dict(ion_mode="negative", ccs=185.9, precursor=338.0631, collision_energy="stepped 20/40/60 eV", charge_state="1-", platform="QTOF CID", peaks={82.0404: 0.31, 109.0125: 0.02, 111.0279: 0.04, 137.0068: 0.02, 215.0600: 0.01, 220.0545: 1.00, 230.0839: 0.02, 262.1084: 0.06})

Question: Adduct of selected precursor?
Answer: [M-H]-
Question: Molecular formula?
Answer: C14H17N3O3S2
Question: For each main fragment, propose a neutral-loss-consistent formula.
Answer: 220.0545 C10H10N3OS-; 111.0279 C6H7S-; 82.0404 C3H4N3-
Question: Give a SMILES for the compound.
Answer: O=C(CCc1cccs1)Nc1ccnn1C1CCS(=O)(=O)C1
